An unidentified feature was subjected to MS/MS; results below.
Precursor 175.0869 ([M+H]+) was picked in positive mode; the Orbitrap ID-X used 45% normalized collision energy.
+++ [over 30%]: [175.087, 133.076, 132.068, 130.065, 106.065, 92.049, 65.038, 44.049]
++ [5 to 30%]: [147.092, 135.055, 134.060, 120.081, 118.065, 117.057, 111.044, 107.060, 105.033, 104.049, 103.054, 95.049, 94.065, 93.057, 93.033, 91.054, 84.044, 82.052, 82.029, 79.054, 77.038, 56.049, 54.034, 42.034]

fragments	133.076 C8H9N2+, 130.065 C9H8N+, 106.065 C7H8N+, 92.049 C6H6N+, 44.049 C2H6N+
formula	C10H10N2O
rdbe	7
name	edaravone
smiles	CC1=NN(c2ccccc2)C(=O)C1
